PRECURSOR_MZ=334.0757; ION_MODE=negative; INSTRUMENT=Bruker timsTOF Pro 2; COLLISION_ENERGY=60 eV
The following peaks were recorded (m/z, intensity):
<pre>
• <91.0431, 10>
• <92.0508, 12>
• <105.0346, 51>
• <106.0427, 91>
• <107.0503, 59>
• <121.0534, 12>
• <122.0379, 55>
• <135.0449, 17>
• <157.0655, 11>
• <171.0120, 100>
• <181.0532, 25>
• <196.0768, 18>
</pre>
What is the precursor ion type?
[M-H]-
Q: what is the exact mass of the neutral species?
335.0827
Precursor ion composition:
C16H16NO5S-
The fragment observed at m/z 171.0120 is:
C7H7O3S-
Top-ranked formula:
C16H17NO5S
Ring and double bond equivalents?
9
Which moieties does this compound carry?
carboxylic acid; aniline nitrogen; sulfonamide; benzene ring
Write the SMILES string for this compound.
CCOc1ccc(S(=O)(=O)Nc2cccc(C(=O)O)c2)cc1C
